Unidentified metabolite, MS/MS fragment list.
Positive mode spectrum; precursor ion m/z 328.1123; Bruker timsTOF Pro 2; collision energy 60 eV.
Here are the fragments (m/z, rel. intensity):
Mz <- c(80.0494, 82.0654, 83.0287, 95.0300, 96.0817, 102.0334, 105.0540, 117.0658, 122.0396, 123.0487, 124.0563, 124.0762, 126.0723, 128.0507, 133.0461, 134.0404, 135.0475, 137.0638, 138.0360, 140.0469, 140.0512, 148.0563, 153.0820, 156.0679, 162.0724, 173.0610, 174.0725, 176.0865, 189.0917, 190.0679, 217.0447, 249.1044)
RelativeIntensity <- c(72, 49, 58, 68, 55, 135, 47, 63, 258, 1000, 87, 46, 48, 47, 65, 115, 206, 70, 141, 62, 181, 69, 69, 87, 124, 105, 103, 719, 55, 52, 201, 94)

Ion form [M+H]+; neutral M computed as 328.1123 - 1.0073 = 327.1050.
Accurate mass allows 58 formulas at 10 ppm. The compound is C14H18FN3O3S (-0.8 ppm, 7 rings plus double bonds).
Which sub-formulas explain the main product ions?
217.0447 C8H10FN2O2S+, loss of C6H9NO
176.0865 C11H11FN+, loss of C3H8N2O3S
174.0725 C11H9FN+, loss of C3H10N2O3S
162.0724 C10H9FN+, loss of C4H10N2O3S
134.0404 C8H5FN+, loss of C6H14N2O3S
122.0396 C7H5FN+, loss of C7H14N2O3S
102.0334 C7H4N+, loss of C7H15FN2O3S
Confirmed: C1CC2(CNC(=O)C2)CN1c1ccc(S(=O)(=O)NC)cc1F (C14H18FN3O3S).
